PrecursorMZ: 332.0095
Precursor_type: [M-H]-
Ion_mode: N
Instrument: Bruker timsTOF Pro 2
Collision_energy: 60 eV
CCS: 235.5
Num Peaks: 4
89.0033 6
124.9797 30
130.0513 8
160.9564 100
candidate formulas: C13H13Cl2NO5 (-0.9 ppm), C11H12ClN3O5S (-5.5 ppm), C11H8N7O2PS (-9.0 ppm); 93 CHNOPSFCl formulas within 10 ppm
formula: C13H13Cl2NO5
precursor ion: C13H12Cl2NO5-
name: 4-[2-(2,4-dichlorophenoxy)acetyl]morpholine-2-carboxylic acid
smiles: Clc1ccc(OCC(=O)N2CCOC(C(=O)O)C2)c(Cl)c1
